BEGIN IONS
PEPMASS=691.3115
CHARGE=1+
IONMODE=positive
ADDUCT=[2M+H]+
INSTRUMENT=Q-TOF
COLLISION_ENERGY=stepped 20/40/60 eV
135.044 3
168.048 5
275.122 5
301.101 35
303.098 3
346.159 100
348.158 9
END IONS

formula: C18H23N3O2S
precursor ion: C36H47N6O4S2+
smiles: CCNC(=O)c1ccc(NC(=O)c2cnc(C(C)(C)C)s2)c(C)c1
